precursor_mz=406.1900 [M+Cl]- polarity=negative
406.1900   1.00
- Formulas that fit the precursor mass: C21H29N3O3 (-0.8 ppm), C13H33N5O5S (+1.0 ppm), C12H31FN7O3P (-1.1 ppm), C17H33F3NO2P (+1.3 ppm), C13H31ClFN7O2 (-1.6 ppm); 19 CHNOPSFCl formulas within 5 ppm
- Provide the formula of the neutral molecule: C21H29N3O3
- Which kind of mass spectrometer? Orbitrap ID-X
- Energy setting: NCE 15
